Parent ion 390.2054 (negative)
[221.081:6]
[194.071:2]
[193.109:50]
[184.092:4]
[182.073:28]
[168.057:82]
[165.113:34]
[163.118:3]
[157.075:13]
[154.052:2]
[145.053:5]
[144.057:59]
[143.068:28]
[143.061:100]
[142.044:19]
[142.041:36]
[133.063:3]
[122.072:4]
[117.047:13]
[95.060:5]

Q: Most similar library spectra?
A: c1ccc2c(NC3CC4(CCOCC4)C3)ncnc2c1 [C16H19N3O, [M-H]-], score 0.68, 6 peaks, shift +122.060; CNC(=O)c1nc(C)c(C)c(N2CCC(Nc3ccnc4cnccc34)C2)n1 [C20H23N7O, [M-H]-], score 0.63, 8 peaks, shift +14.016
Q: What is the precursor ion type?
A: [M-H]-
Q: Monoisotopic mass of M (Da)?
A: 391.2121
Q: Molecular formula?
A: C21H25N7O
Q: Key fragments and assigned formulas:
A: 193.109 C9H13N4O-, 168.057 C10H6N3-, 144.057 C8H6N3-, 143.061 C9H7N2-, 142.041 C8H4N3-
Q: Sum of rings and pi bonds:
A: 13
Q: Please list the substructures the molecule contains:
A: amide; pyridine; pyrrolidine; pyrimidine
Q: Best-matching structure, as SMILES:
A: c1cc2ccnc(NC3CCN(c4nc(C(=O)N(C)C)nc(C)c4C)C3)c2cn1
Q: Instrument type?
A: Bruker timsTOF Pro 2
Q: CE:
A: 60 eV
Q: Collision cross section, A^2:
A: 204.5
